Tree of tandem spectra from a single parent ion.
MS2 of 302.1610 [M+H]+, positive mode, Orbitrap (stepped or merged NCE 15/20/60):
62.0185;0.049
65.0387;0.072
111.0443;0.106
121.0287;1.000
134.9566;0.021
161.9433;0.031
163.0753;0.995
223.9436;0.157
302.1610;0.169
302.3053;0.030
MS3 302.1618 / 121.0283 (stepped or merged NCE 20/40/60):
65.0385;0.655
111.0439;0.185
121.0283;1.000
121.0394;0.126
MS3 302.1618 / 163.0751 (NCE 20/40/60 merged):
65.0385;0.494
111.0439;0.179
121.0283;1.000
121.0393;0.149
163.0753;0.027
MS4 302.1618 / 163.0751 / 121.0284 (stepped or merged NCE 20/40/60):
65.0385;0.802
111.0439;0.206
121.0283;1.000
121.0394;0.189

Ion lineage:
C15H20N5O2+, minus C8H15N5 gives C7H5O2+
C15H20N5O2+, minus C5H9N5 gives C10H11O2+, minus C3H6 gives C7H5O2+
{"formula": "C15H19N5O2", "smiles": "CC(C)Oc1ccc(C(=O)N2CCC(c3nn[nH]n3)C2)cc1"}
